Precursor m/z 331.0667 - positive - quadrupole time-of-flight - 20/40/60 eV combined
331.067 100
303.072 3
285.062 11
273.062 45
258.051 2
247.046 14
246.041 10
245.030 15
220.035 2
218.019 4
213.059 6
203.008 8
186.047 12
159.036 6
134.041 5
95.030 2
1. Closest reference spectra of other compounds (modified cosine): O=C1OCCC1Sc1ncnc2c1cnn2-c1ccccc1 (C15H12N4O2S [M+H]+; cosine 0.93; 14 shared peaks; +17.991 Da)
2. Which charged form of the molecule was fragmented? [M+H]+
3. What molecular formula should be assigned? C15H11FN4O2S
4. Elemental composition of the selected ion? C15H12FN4O2S+
5. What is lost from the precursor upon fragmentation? CH2O2 (formic acid (or H2O + CO)) to 285.062
6. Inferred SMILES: O=C1OCCC1Sc1ncnc2c1cnn2-c1ccc(F)cc1
7. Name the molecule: 3-{[1-(4-fluorophenyl)-1H-pyrazolo[3,4-d]pyrimidin-4-yl]sulfanyl}oxolan-2-one
